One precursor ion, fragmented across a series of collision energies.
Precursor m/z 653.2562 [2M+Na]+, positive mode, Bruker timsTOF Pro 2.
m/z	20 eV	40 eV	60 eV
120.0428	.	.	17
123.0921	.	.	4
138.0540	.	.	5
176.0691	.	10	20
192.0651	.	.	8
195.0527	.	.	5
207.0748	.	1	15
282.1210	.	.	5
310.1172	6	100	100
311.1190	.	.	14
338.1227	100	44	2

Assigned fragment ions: 338.1227 C15H17N5NaO3+; 176.0691 C8H11NNaO2+; 120.0428 C5H7NNaO+
Composition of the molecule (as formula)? C15H17N5O3
Best-matching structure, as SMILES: CC(C(=O)N1CCC(C(=O)O)C1)n1nnc(-c2ccccc2)n1
